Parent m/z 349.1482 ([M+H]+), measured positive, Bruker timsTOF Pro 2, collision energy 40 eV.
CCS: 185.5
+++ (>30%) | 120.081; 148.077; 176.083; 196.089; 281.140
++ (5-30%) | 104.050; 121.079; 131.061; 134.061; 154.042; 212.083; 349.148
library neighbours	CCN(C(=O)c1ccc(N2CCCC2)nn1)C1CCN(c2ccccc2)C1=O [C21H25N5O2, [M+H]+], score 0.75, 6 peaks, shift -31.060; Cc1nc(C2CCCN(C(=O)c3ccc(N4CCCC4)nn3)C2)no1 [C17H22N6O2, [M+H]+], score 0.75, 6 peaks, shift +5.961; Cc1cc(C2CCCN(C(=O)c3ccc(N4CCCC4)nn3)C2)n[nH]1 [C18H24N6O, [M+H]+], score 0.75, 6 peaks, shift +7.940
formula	C17H18F2N4O2
smiles	Cc1cccc(OC(F)F)c1NC(=O)c1ccc(N2CCCC2)nn1
